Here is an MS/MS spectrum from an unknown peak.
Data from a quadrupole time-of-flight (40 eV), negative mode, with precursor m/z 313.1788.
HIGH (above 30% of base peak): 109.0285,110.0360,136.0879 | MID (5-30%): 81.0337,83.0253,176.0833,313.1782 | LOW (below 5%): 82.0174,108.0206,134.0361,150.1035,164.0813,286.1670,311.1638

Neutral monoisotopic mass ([M-H-H2O]-): 313.1788 + 19.0178 = 332.1966 Da
Taking C16H24N6O2 from the 28 candidates at 10 ppm (+1.7 ppm error, RDBE 8).
Explaining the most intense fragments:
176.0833 C9H10N3O-, loss of C7H11N3
136.0879 C7H10N3-, loss of C9H11N3O
81.0337 C5H5O-, loss of C11H16N6
Match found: C16H24N6O2 / C1CN(CC)C(c2nccn2C)C(CNC(=O)Cn2cccn2)O1
